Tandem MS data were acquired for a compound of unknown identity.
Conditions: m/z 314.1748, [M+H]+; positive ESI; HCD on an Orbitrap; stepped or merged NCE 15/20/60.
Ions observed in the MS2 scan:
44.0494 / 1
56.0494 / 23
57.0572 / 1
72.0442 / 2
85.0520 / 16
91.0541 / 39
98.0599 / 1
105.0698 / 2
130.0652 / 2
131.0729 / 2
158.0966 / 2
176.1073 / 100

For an [M+H]+ ion, the uncharged species has mass 314.1748 - 1.0073 = 313.1675 Da.
Q: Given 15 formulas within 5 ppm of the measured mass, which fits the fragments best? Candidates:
C19H23NO3 -0.9 ppm, 100%
C13H24N5O2P +2.4 ppm, 100%
C12H23N7OS -3.1 ppm, 100%
C12H20FN7O2 +4.1 ppm, 100%
Rather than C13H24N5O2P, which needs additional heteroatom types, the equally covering C19H23NO3 is selected (-0.9 ppm, RDBE 9).
Fragment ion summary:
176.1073 C11H14NO+, loss of C8H10O2
91.0541 C7H7+, loss of C12H17NO3; benzyl/tropylium
85.0520 C4H7NO+, loss of C15H17O2
56.0494 C3H6N+, loss of C16H18O3
Annotated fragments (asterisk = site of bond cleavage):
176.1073 *C(c1ccccc1)C1CNCCO1
91.0541 *C(*)c1ccccc1
85.0520 *C1CNCCO1
56.0494 *CCNC*
Pretty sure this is Reboxetine, C19H23NO3, SMILES CCOc1ccccc1OC(c1ccccc1)C1CNCCO1.
